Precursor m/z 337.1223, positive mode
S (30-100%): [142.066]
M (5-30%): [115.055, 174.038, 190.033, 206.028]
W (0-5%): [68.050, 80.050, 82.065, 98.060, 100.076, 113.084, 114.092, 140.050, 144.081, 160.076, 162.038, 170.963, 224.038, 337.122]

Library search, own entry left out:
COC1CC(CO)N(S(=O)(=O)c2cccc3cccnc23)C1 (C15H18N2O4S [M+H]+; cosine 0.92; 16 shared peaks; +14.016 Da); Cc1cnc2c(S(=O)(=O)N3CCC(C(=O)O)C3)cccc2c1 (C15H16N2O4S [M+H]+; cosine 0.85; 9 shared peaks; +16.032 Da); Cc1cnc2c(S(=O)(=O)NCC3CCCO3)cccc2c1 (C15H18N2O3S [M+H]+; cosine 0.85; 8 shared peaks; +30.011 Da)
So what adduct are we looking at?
[M+H]+
Monoisotopic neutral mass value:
336.1144
Which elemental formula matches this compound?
C16H20N2O4S
Determine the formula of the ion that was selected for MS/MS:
C16H21N2O4S+
Major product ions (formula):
206.028 C10H8NO2S+; 190.033 C10H8NOS+; 142.066 C10H8N+
Annotated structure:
COC1CC(CO)N(S(=O)(=O)c2cccc3cc(C)cnc23)C1
Instrument:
Bruker timsTOF Pro 2
CE:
40 eV
CCS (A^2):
169.9
